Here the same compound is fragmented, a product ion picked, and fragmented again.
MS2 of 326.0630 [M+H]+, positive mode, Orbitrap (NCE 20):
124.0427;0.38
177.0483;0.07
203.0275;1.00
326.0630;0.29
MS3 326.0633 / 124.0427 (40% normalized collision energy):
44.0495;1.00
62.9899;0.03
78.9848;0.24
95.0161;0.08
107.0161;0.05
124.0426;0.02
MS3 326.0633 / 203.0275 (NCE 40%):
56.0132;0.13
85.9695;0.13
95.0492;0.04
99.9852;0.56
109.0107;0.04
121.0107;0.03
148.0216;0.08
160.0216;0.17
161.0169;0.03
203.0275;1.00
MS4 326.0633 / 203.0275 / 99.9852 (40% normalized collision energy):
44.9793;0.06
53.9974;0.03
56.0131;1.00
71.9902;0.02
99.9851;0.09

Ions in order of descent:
C13H16N3O3S2+, minus C10H6N2OS gives C3H10NO2S+
C13H16N3O3S2+, minus C3H9NO2S gives C10H7N2OS+, minus C7H5N gives C3H2NOS+
{"formula": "C13H15N3O3S2", "smiles": "CS(=O)(=O)CCNC(=O)Nc1cc(-c2ccccc2)ns1", "name": "3-(2-methanesulfonylethyl)-1-(3-phenyl-1,2-thiazol-5-yl)urea"}
